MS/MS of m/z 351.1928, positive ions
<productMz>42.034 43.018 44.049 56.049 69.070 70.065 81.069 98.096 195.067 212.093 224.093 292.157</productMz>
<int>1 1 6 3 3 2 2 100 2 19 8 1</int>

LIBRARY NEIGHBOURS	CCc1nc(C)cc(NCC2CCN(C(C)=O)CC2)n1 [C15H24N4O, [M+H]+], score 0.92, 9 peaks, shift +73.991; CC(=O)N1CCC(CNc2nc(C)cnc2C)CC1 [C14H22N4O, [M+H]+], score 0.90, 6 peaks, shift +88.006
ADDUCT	[M+H]+
FORMULA	C19H22N6O
PRECURSOR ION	C19H23N6O+
GROUPS	amide; benzene ring; piperidine; imidazole; pyrimidine
SMILES	CC(=O)N1CCC(CNc2ncnc3c2ncn3-c2ccccc2)CC1
NAME	1-(4-{[(9-phenyl-9H-purin-6-yl)amino]methyl}piperidin-1-yl)ethan-1-one
INSTRUMENT	Orbitrap ID-X
COLLISION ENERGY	60% (normalized)
